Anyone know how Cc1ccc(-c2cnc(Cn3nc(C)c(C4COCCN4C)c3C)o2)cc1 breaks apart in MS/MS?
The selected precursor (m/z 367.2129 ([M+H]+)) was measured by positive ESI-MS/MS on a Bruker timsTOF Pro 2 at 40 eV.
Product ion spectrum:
# weak [up to 5%]
91.0547 [C7H7+]
# medium [5 to 30%]
115.0548
# strong [over 30%]
117.0705 172.0764 [C11H10NO+]
CCS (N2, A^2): 199.8
